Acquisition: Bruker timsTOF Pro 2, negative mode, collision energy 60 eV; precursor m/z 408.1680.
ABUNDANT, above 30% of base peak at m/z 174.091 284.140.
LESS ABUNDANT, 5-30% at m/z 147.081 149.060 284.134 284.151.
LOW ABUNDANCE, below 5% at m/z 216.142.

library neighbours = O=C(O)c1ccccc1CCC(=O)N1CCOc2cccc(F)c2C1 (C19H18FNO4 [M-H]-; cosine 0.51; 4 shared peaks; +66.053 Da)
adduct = [M-H]-
candidate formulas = C21H23N5O4 (+0.7 ppm), C13H24F5N5O4 (+1.1 ppm), C11H21F6N9O (-5.0 ppm), C18H33ClNO5P (-7.8 ppm); 108 CHNOPSFCl formulas within 10 ppm
formula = C21H23N5O4
smiles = Cc1cc(C)cc(C(=O)N2CCCC(c3nc(-c4cn(C)c(=O)[nH]c4=O)no3)C2)c1
